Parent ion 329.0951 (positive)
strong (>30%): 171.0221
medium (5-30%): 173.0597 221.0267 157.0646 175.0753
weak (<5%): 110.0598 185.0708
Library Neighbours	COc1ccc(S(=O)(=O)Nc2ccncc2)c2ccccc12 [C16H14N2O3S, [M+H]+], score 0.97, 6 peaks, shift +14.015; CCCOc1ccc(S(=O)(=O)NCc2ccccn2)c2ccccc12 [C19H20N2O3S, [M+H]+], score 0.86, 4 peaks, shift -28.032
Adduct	[M+H]+
Formula	C17H16N2O3S
Fragments	221.0267 C11H9O3S+, 171.0221 C6H7N2O2S+, 157.0646 C11H9O+
Rdbe	11
Smiles	COc1ccc(S(=O)(=O)NCc2ccccn2)c2ccccc12
Instrument	Orbitrap ID-X
Collision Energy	NCE 30
